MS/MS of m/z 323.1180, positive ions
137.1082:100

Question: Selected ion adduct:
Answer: [M+H]+
Question: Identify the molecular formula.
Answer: C14H18N4O3S
Question: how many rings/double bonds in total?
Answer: 8
Question: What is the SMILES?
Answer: Cc1nn(C)c(C)c1C(C)C(=O)NCc1nc(C(=O)O)cs1
Question: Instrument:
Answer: Bruker timsTOF Pro 2
Question: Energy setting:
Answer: 40 eV
Question: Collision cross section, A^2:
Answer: 166.9
